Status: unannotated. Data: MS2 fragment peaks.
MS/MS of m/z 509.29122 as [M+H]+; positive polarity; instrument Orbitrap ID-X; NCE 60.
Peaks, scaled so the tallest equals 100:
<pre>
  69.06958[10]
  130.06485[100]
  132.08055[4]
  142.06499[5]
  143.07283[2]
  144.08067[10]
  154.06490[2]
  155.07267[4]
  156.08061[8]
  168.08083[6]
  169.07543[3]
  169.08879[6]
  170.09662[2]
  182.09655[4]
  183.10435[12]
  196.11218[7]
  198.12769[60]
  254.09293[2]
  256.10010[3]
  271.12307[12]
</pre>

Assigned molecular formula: C32H36N4O2. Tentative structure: O=C1C2CC3(C(C)(C)C=C)c4ccccc4NC3N2C(=O)C2CC3(C(C)(C)C=C)c4ccccc4NC3N12. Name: Amauromine.
